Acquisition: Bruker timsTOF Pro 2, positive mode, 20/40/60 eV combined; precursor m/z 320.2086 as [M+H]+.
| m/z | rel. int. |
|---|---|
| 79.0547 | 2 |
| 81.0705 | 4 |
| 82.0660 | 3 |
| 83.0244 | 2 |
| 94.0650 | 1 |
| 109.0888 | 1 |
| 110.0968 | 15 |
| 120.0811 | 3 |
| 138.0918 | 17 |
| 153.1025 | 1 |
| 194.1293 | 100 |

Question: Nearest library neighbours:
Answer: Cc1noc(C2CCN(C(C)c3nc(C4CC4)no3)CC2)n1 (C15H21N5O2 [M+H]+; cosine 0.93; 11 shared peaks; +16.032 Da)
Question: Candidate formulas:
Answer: C16H25N5O2 (+1.6 ppm), C14H30N3O3P (-3.6 ppm), C11H23F2N9 (-9.8 ppm); 11 CHNOPSFCl formulas within 10 ppm
Question: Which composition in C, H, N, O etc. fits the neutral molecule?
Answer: C16H25N5O2
Question: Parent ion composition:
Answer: C16H26N5O2+
Question: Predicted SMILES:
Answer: c1(C)noc(C2CCN(C(C)c3nc(C(C)(C)C)no3)CC2)n1
